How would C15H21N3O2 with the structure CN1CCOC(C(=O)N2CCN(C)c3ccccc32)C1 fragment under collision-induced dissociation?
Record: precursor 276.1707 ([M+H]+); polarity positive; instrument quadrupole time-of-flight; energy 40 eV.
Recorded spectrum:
148.0998	18	C9H12N2+
147.0918	6	C9H11N2+
134.0841	9	C8H10N2+
133.0757	4	C8H9N2+
100.0759	100	C5H10NO+
72.0811	11	C4H10N+
70.0653	20	C4H8N+
